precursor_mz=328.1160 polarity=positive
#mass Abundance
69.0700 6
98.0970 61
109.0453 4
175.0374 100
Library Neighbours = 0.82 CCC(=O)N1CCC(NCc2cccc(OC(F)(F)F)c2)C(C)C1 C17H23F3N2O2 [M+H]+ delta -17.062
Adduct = [M+H-NH3]+
Candidate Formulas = C9H19F3N8OS (-0.6 ppm), C16H19F3N2O3 (+1.4 ppm), C24H21Cl (+6.1 ppm), C12H24O11 (+9.9 ppm); 71 CHNOPSFCl formulas within 10 ppm
Formula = C16H19F3N2O3
Fragments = 175.0374 C8H6F3O+; 98.0970 C6H12N+; 69.0700 C5H9+
Smiles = NC(=O)CN(C(=O)Cc1ccc(OC(F)(F)F)cc1)C1CCCC1
Instrument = Bruker timsTOF Pro 2
Collision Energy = 40 eV
Ccs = 171.7
